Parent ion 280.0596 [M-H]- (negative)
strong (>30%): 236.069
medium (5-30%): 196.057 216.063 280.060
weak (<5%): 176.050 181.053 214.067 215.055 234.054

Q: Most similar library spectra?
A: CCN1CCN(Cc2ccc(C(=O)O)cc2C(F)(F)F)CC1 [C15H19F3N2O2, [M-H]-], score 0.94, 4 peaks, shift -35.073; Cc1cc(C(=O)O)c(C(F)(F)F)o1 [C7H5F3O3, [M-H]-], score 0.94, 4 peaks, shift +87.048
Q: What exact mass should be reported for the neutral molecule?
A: 281.0664
Q: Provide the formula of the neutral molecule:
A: C14H10F3NO2
Q: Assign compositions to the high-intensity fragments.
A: 236.069 C13H9F3N-; 216.063 C13H8F2N-; 214.067 C13H9FNO-; 196.057 C13H7FN-
Q: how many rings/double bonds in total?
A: 9
Q: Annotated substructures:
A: carboxylic acid, aniline nitrogen, benzene ring, trifluoromethyl
Q: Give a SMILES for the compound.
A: O=C(O)c1ccc(Nc2ccc(C(F)(F)F)cc2)cc1
Q: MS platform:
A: Orbitrap ID-X
Q: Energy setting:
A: NCE 45
